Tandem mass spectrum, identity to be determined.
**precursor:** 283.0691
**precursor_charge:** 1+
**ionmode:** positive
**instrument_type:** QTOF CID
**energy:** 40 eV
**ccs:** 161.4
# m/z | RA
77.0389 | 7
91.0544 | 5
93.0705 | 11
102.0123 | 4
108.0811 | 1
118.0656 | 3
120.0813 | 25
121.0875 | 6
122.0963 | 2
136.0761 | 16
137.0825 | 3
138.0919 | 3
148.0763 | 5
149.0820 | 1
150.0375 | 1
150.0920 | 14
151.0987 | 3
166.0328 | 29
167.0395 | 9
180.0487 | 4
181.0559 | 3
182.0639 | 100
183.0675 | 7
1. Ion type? [M+H]+
2. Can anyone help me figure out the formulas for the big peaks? 182.0639 C9H12NOS+; 166.0328 C8H8NOS+; 150.0920 C9H12NO+; 148.0763 C9H10NO+; 136.0761 C8H10NO+; 120.0813 C8H10N+; 102.0123 C2H4N3S+; 91.0544 C7H7+
3. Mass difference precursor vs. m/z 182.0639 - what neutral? C2H3N3S
4. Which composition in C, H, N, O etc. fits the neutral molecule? C11H14N4OS2
5. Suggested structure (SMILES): COc1c(C)cnc(CSc2nnc(N)s2)c1C
6. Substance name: 5-{[(4-methoxy-3,5-dimethylpyridin-2-yl)methyl]sulfanyl}-1,3,4-thiadiazol-2-amine
